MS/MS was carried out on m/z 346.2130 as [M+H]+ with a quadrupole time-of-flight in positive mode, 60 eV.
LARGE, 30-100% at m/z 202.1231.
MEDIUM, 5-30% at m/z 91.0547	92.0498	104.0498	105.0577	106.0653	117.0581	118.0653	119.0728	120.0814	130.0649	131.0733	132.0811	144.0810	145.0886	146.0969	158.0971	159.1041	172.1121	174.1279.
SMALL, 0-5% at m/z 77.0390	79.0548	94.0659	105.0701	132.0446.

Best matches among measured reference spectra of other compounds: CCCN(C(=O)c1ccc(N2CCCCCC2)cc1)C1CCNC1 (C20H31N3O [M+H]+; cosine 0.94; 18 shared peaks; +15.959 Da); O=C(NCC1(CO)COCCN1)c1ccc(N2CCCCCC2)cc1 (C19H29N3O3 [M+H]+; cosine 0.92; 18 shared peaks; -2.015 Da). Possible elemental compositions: C19H27N3O3 (+1.4 ppm), C16H28FN3O4 (-1.9 ppm), C13H28N7O2P (+4.4 ppm), C16H31N3O3S (-8.4 ppm), C15H23N9O (+9.2 ppm); 27 CHNOPSFCl formulas within 10 ppm. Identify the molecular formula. C19H27N3O3. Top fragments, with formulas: 202.1231 C13H16NO+; 174.1279 C12H16N+; 132.0811 C9H10N+; 120.0814 C8H10N+; 118.0653 C8H8N+. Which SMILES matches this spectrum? COCC(=O)NC1CN(C(=O)c2ccc(N3CCCCCC3)cc2)C1. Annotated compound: N-{1-[4-(azepan-1-yl)benzoyl]azetidin-3-yl}-2-methoxyacetamide.
